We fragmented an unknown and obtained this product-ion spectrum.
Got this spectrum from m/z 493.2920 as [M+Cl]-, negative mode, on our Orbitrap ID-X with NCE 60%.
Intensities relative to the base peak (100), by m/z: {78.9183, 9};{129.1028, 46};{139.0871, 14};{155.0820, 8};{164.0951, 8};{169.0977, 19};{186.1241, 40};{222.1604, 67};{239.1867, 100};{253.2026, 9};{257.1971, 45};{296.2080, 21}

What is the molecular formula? C21H42N6O5. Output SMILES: CC(C)CC(N)C(=O)NC(CO)C(=O)NC(CCCCN)C(=O)NC(CC(C)C)C(N)=O. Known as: LSKL, Inhibitor of Thrombospondin (TSP-1).
